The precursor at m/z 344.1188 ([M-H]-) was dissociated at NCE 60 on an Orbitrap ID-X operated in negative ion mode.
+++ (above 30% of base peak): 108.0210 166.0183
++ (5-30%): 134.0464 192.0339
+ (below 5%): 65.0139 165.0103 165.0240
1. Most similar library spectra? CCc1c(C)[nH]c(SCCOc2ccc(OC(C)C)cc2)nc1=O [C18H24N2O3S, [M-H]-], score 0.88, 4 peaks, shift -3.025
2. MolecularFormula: C16H19N5O2S
3. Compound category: Imidazopyrimidines / Purines and purine derivatives
4. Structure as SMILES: CCCOc1ccc(OCCSc2nc3ncnc(N)c3[nH]2)cc1
